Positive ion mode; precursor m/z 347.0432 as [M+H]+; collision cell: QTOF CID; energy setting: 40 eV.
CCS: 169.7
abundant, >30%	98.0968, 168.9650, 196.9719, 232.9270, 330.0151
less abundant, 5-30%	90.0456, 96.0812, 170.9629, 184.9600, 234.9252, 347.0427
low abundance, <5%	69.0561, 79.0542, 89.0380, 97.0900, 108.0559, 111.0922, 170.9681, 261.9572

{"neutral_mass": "346.0351", "precursor_ion": "C13H20BrN2O2S+", "fragments": "232.9270 C7H6BrO2S+; 168.9650 C7H6Br+; 98.0968 C6H12N+", "formula": "C13H19BrN2O2S", "rdbe": "5", "groups": "secondary amine; sulfonamide; benzene ring; pyrrolidine; aryl bromide", "name": "2-bromo-4-methyl-N-[2-(pyrrolidin-3-yl)ethyl]benzene-1-sulfonamide", "smiles": "Cc1ccc(S(=O)(=O)NCCC2CCNC2)c(Br)c1"}
